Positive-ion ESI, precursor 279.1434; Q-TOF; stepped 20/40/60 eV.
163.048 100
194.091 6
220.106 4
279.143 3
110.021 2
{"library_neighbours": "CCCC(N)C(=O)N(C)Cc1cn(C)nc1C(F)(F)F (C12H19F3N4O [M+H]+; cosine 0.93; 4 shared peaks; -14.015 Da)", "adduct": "[M+H]+", "neutral_mass": "278.1354", "formula": "C11H17F3N4O", "smiles": "CCC(N)C(=O)N(C)Cc1cn(C)nc1C(F)(F)F"}
